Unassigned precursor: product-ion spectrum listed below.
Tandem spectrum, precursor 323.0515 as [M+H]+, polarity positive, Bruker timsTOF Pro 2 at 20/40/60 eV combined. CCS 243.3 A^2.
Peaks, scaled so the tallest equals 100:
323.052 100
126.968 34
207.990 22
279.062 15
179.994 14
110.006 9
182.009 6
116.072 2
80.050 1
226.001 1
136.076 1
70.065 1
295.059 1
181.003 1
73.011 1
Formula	C14H14N2O3S2
Smiles	Cc1nc(-c2cccs2)sc1C(=O)N1CCCC1C(=O)O
